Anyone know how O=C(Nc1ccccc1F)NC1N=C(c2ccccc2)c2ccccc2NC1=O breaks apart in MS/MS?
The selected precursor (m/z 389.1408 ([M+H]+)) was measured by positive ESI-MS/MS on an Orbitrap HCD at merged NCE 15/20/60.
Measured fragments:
strong (>30%): 207.092 235.087 252.114
weak (<5%): 234.103 132.044
